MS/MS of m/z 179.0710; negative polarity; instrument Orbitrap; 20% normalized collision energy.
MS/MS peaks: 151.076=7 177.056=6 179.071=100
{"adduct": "[M-H]-", "neutral_mass": "180.0786", "formula": "C10H12O3", "fragments": "151.076 C9H11O2-", "smiles": "CCc1cc(O)c(C)c(O)c1C=O", "name": "6-ethyl-2,4-dihydroxy-3-methylbenzaldehyde"}
